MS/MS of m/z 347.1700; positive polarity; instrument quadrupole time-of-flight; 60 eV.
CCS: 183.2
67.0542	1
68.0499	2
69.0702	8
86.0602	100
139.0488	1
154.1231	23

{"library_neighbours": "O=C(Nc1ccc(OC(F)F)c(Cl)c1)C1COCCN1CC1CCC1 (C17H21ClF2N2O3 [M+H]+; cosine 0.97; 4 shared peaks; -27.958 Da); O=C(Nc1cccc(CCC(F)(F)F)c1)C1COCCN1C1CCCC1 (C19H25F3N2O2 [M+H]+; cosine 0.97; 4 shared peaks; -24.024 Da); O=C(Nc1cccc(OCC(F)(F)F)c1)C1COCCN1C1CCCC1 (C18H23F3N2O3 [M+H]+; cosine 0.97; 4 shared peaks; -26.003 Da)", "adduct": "[M+H]+", "candidate_formulas": "C14H28F2O5S (+0.5 ppm), C17H25ClF2N2O (+1.1 ppm), C15H21F3N4O2 (+3.1 ppm), C15H24F2N4OS (-3.4 ppm), C20H21F3N2 (-8.6 ppm); 55 CHNOPSFCl formulas within 10 ppm", "formula": "C15H21F3N4O2", "smiles": "N(C(=O)C1COCCN1CC1CCC1)c1cnn(CC(F)(F)F)c1"}
